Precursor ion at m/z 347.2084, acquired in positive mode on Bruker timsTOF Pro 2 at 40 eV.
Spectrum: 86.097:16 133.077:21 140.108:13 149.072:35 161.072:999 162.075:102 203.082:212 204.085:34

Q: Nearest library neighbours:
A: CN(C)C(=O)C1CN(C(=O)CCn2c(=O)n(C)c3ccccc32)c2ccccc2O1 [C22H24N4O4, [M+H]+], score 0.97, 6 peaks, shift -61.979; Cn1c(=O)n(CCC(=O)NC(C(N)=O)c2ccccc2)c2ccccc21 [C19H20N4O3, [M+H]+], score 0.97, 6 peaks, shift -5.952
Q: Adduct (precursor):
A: [M+H]+
Q: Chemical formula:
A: C18H26N4O3
Q: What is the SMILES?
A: CNC(=O)C(CC(C)C)NC(=O)CCn1c(=O)n(C)c2ccccc21
